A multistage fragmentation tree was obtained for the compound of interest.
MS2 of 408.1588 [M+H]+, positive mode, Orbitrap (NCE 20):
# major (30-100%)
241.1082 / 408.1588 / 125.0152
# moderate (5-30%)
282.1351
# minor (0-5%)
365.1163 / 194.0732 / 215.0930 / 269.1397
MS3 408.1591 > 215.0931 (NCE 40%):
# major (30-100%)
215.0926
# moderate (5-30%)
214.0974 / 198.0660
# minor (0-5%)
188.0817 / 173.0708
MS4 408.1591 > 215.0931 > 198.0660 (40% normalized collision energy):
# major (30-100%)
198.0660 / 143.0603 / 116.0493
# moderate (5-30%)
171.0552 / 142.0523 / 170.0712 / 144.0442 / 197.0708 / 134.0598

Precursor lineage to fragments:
C22H23ClN5O+ -(C11H12ClN)-> C11H11N4O+ -(H3N)-> C11H8N3O+
1. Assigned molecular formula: C22H22ClN5O
2. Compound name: 4-[4-(4-chlorobenzyl)-1-piperazinyl]-7,9-dimethylpyrido[3',2':4,5]furo[3,2-d]pyrimidine
3. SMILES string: Cc1cc(C)c2c(n1)oc1c(N3CCN(Cc4ccc(Cl)cc4)CC3)ncnc12
